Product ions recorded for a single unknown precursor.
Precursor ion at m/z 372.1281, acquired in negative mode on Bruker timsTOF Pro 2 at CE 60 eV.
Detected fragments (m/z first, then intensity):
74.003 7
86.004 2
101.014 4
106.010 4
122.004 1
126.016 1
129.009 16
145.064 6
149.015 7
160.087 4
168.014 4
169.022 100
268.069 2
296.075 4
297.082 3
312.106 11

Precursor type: [M-H]-. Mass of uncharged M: 373.1350. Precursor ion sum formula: C18H16F2N5O2-. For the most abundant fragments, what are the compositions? 312.106 C16H12F2N5-, 169.022 C7H3F2N2O-, 160.087 C9H10N3-, 149.015 C7H2FN2O-, 106.010 C6HFN-. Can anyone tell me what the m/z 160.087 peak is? C9H10N3-. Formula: C18H17F2N5O2. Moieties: amide, benzene ring, pyridine, pyrazole, aryl fluoride. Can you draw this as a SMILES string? CC(=O)Nc1cc(F)c(F)cc1NC(=O)c1cc(C)nc2c1c(C)nn2C.
